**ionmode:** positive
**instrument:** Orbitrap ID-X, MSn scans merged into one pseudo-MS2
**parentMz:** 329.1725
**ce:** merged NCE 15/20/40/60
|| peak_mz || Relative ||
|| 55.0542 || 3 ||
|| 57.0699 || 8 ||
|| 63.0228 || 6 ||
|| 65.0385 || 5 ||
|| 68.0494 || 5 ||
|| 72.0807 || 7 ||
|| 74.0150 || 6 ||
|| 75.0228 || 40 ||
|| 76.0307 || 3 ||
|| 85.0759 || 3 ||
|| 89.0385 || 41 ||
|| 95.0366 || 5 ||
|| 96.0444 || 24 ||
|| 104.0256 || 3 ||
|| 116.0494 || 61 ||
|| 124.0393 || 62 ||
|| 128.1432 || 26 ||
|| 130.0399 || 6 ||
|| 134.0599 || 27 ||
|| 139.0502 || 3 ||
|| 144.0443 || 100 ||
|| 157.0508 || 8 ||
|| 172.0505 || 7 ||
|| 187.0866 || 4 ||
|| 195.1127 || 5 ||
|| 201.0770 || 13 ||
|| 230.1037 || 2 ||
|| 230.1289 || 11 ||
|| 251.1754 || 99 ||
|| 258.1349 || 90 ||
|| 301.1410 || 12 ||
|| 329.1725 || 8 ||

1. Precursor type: [M+H]+
2. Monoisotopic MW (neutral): 328.1648
3. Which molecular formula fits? C16H20N6O2
4. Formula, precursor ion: C16H21N6O2+
5. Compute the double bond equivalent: 10
6. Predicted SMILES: CCNC(=O)N1CCN(C(=O)c2cccc(-n3ccnn3)c2)CC1
